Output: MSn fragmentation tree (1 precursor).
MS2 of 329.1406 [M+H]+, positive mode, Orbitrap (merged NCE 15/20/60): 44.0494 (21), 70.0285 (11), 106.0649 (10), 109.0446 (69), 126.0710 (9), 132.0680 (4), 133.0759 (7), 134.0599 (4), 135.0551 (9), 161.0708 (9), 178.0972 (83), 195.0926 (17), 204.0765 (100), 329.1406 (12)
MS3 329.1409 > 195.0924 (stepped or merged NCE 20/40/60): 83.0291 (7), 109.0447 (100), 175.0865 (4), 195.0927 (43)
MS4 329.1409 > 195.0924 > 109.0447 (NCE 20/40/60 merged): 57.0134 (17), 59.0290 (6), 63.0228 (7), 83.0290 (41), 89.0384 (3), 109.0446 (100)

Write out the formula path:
C17H18FN4O2+ -(C7H6N2O)-> C10H12FN2O+ -(C3H6N2O)-> C7H6F+
What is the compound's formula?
C17H17FN4O2
Which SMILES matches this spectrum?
c1ccoc1-c1cnn(CCNC(=O)NCc2ccc(F)cc2)c1
